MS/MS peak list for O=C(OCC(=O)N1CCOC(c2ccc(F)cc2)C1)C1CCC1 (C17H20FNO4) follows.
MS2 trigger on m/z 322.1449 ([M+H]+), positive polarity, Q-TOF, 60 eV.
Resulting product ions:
137.064,100 C8H8FN+|109.045,78 C7H6F+
103.055,50 C8H7+|138.072,35 C8H9FN+
136.055,33 C8H7FN+|118.065,29 C8H8N+
148.056,25 C9H7FN+|135.060,24 C9H8F+
182.098,23 C10H13FNO+|149.063,23
164.088,22 C10H11FN+|121.046,20 C8H6F+
147.061,20 C10H8F+|146.054,20 C10H7F+
150.071,19 C9H9FN+|123.060,17 C8H8F+
127.053,17 C10H7+|115.053,16 C9H7+
135.047,16|122.052,12 C8H7F+
Ion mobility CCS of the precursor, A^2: 179.0
